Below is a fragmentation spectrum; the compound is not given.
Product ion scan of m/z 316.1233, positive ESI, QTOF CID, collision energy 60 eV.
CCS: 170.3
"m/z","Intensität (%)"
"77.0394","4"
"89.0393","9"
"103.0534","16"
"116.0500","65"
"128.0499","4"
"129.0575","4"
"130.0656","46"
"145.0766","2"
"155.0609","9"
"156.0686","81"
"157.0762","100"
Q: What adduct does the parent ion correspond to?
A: [M+H]+
Q: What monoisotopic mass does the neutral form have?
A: 315.1154
Q: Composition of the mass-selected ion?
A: C15H18N5OS+
Q: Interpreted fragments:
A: 157.0762 C10H9N2+, 156.0686 C10H8N2+, 89.0393 C7H5+
Q: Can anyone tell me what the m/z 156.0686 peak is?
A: C10H8N2+
Q: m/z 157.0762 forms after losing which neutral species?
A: C5H9N3OS
Q: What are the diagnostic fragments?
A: 77.0394 = phenyl
Q: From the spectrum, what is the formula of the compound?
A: C15H17N5OS
Q: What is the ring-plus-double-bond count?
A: 10
Q: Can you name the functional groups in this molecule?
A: methoxy, benzene ring, imidazole
Q: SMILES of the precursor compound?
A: [nH]1ccnc1-c1ccccc1CNc1nc(CCOC)ns1
